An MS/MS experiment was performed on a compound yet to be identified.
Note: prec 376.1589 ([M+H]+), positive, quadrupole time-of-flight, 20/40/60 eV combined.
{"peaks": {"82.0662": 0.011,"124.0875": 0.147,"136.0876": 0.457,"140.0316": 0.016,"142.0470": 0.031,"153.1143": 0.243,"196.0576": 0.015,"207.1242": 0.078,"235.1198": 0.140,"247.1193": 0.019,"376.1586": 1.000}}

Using [M+H]+, the arithmetic 376.1589 - 1.0073 gives 375.1516 Da for M.
Taking C18H19F2N5O2 from the 83 candidates at 10 ppm (+2.5 ppm error, RDBE 11).
Formulas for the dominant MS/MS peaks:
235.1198 C11H15N4O2+, loss of C7H5F2N
207.1242 C10H15N4O+, loss of C8H5F2NO
142.0470 C7H6F2N+, loss of C11H14N4O2
Bond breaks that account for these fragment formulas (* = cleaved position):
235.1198 *C(=O)CC(*)C(=O)NCc1nnc2n1CCCC2
142.0470 *CN(*)c1ccc(F)cc1F
Solution: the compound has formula C18H19F2N5O2 and SMILES O=C(NCc1nnc2n1CCCC2)C1CC(=O)N(c2ccc(F)cc2F)C1.
